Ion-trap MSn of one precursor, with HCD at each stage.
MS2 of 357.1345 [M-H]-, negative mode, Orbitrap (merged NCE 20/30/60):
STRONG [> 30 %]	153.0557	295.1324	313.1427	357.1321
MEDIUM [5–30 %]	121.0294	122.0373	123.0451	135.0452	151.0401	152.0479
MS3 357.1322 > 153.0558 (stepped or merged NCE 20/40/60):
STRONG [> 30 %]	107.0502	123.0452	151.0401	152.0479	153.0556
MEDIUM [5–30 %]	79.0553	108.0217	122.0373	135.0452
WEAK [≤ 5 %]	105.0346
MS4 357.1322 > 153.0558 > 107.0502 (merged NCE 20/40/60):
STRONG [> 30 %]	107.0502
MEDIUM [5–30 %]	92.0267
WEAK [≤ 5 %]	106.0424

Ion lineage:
C20H21O6- -(C12H12O3)-> C8H9O3- -(CH2O2)-> C7H7O-
{"formula": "C20H22O6", "name": "2-Hydroxy-6-[2-hydroxy-6-(hydroxymethyl)-4-methyl-phenoxy]-3-(3-methylbut-2-enyl)benzoic acid", "smiles": "CC(C)=CCc1ccc(Oc2c(O)cc(C)cc2CO)c(C(=O)O)c1O", "reported_from": "Trichoderma harzianum, Talaromyces pinophilus"}
